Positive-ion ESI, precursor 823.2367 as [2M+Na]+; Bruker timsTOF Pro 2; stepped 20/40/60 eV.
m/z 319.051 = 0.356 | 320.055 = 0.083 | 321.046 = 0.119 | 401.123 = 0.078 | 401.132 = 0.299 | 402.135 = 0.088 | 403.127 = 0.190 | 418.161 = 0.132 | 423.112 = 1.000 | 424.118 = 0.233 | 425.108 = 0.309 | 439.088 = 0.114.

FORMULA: C18H25ClN2O4S
RDBE: 7
